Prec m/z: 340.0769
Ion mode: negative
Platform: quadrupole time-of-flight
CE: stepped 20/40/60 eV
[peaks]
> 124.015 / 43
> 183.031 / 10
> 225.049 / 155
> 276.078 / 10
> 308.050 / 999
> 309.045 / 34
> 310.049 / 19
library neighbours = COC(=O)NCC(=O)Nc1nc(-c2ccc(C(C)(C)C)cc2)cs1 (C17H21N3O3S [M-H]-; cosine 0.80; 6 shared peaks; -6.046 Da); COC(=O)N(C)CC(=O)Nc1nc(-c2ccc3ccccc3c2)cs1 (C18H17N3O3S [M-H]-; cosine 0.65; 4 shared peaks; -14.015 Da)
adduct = [M-H]-
formula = C17H15N3O3S
precursor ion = C17H14N3O3S-
fragments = 308.050 C16H10N3O2S-; 225.049 C13H9N2S-
name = methyl N-({[4-(naphthalen-2-yl)-1,3-thiazol-2-yl]carbamoyl}methyl)carbamate
smiles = COC(=O)NCC(=O)Nc1nc(-c2ccc3ccccc3c2)cs1
